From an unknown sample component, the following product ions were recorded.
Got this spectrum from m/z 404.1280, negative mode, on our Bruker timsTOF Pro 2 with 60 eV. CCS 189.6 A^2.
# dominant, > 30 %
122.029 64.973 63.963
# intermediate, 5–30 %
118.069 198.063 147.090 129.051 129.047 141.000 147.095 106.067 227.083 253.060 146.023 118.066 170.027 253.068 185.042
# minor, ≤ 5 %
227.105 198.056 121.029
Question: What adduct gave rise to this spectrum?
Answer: [M-H]-
Question: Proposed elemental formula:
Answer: C19H23N3O5S
Question: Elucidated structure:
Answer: CC(C)NS(=O)(=O)c1cccc(CNC(=O)NCc2ccc3c(c2)OCO3)c1
